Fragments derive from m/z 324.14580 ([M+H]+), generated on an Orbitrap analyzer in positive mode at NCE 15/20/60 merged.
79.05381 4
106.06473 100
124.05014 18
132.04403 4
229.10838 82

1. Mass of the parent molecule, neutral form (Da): 323.1382
2. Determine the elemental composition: C17H17N5O2
3. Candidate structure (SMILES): N(C(=O)Nc1[nH]ncc1C)c1ccc(Cn2ccccc2=O)cc1
